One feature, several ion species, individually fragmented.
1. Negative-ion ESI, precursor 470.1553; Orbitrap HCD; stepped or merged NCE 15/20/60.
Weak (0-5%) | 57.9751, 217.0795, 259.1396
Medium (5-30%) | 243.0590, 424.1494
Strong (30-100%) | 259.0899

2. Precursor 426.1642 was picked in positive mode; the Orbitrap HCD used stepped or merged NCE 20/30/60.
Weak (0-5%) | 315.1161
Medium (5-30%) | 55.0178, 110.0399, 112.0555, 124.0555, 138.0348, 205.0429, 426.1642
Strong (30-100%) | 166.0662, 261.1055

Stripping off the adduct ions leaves 425.1571 from 470.1553 as [M+HCOO]-; 425.1569 from 426.1642 as [M+H]+.
Formula	C23H24FN3O2S
Fragments	from the [M+HCOO]- precursor, 424.1494 C23H23FN3O2S-; 243.0590 C13H11N2OS-; 217.0795 C12H13N2S-
Smiles	c12nc(SCCC(=O)Nc3ccc(F)cc3)c(C#N)c(CC)c1C(=O)CC(C)(C)C2
